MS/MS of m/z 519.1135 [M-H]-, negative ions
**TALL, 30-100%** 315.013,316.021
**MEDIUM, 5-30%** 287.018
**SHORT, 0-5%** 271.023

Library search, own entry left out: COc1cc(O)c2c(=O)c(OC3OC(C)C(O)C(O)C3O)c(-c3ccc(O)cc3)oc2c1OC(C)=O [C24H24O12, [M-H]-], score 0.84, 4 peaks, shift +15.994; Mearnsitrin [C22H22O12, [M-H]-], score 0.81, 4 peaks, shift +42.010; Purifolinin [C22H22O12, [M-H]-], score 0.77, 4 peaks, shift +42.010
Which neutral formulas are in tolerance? C13H23ClF6N8O3S (+0.2 ppm), C29H26ClO5P (+0.3 ppm), C24H24O13 (-1.8 ppm); 306 CHNOPSFCl formulas within 5 ppm
Molecular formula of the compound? C24H24O13
Annotated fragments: 316.021 C15H8O8-; 315.013 C15H7O8-; 287.018 C14H7O7-; 271.023 C14H7O6-
Structure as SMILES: COc1c(O)cc(-c2oc3cc(O)cc(O)c3c(=O)c2OC2OC(C)C(OC(C)=O)C(O)C2O)cc1O
Occurs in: Syzygium cumini
Which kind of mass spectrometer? Orbitrap ID-X
Energy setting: 45% (normalized)
